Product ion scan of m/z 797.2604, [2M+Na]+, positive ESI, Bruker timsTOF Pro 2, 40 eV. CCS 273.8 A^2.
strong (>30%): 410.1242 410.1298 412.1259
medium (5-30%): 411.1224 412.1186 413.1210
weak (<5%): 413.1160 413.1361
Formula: C20H22ClN3O3. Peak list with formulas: 410.1242 C20H22ClN3NaO3+.
